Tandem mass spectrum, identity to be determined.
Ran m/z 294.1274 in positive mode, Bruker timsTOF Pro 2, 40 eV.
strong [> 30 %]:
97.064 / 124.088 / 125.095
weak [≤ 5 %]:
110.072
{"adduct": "[M+H]+", "neutral_mass": "293.1198", "precursor_ion": "C14H20N3O2S+", "fragments": "124.088 C6H10N3+, 110.072 C5H8N3+", "formula": "C14H19N3O2S", "rdbe": "7", "groups": "methoxy, benzene ring", "smiles": "O(C)Cc1ccc(S(=O)Cc2nnc(C)n2CC)cc1", "name": "4-ethyl-3-{[4-(methoxymethyl)benzenesulfinyl]methyl}-5-methyl-4H-1,2,4-triazole"}
